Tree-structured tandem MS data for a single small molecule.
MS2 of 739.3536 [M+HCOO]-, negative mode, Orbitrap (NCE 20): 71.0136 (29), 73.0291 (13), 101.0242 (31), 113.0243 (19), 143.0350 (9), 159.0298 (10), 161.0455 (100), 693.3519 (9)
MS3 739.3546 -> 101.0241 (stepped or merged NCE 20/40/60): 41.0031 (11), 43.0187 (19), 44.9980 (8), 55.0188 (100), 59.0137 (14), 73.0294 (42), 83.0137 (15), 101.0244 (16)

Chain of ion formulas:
C37H55O15- -(C33H50O12)-> C4H5O3-
formula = C36H54O13
np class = Terpenoids / Steroids / Cardenolides
smiles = COC1CC(OC2CCC3(C=O)C(CCC4C3CCC3(C)C(C5=CC(=O)OC5)CCC43O)C2)OC(C)C1OC1OC(CO)C(O)C(O)C1O
name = Boivinide c
